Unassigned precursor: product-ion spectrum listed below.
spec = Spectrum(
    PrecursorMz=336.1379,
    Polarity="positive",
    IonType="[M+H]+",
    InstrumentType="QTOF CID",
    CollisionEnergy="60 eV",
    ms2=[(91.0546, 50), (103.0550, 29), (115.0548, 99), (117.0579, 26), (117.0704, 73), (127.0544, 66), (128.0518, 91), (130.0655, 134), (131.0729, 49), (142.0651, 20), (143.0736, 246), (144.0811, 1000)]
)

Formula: C16H21N3O3S
Smiles: C1CN(C(=O)Cn2c(C)cc3ccccc32)CCN1S(C)(=O)=O
